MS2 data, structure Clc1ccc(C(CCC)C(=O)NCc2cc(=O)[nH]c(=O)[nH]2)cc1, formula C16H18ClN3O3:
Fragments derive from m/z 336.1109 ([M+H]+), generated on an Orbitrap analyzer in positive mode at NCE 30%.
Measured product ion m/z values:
LARGE (over 30%): 125.015, 142.061. MEDIUM (5 to 30%): 84.080, 167.062. SMALL (up to 5%): 97.039, 99.055.
